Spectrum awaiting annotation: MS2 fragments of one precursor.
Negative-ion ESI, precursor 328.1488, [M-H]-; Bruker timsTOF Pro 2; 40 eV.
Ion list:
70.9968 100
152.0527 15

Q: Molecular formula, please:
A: C18H23N3OS
Q: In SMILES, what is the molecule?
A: Cc1ccc(C(C)(C)NC(=O)c2sc(CC3CC3)nc2C)cn1
